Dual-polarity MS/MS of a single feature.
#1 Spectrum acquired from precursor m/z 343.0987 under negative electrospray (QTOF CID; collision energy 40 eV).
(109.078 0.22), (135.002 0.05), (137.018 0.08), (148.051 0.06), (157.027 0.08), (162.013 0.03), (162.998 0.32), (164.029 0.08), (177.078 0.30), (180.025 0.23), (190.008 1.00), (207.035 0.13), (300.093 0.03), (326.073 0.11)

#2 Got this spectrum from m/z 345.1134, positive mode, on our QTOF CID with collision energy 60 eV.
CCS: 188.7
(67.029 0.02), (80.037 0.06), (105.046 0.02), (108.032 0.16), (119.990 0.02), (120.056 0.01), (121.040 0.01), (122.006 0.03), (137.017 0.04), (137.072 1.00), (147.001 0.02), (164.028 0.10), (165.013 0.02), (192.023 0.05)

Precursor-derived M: 344.1060 from 343.0987 as [M-H]-; 344.1061 from 345.1134 as [M+H]+.
formula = C15H16N6O2S
fragments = from the [M-H]- precursor, 326.073 C15H12N5O2S-; 207.035 C8H7N4OS-; 190.008 C8H4N3OS-; 164.029 C7H6N3S-; 109.078 C6H9N2-
smiles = CCCc1cc(C(=O)Nc2nc(-c3c[nH]c(C(N)=O)c3)cs2)[nH]n1
